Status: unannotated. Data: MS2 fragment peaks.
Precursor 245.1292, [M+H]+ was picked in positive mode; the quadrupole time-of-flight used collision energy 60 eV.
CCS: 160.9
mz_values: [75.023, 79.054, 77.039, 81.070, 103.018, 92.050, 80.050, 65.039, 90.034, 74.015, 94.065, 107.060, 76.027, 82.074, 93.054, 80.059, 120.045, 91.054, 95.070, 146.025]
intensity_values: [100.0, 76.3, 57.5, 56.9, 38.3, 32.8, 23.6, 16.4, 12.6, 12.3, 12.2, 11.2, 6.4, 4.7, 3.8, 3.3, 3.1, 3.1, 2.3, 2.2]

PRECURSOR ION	C14H17N2O2+
FORMULA	C14H16N2O2
NAME	3-(cyclohex-3-ene-1-amido)benzamide
SMILES	NC(=O)c1cccc(NC(=O)C2CC=CCC2)c1
